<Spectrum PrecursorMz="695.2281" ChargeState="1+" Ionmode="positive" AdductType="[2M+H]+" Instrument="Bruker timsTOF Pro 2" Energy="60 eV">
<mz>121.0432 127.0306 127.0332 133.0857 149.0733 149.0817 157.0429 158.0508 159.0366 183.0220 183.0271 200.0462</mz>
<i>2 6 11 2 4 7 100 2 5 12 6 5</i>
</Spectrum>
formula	C17H18FN3O2S
smiles	O=C(NCC1(c2cccc(F)c2)CC1)Nc1nc2c(s1)COCC2
